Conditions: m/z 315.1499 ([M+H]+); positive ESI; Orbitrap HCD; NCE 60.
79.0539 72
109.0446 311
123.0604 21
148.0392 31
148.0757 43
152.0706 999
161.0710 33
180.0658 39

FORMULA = C18H19FN2O2
DIAGNOSTIC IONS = 109.0446 = fluorobenzyl
SMILES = CC(Cc1ccccc1F)NC(=O)c1cc2c(cn1)OCCC2
